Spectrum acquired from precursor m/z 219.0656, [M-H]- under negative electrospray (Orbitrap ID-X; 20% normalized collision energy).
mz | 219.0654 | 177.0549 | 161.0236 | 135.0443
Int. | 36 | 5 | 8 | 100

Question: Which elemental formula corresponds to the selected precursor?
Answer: C12H11O4-
Question: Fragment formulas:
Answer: 177.0549 C10H9O3-; 135.0443 C8H7O2-
Question: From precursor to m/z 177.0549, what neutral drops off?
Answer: C2H2O
Question: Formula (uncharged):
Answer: C12H12O4
Question: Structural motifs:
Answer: ketone, phenol, benzene ring
Question: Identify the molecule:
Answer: hispolon
Question: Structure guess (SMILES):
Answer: CC(=O)C=C(O)C=Cc1ccc(O)c(O)c1
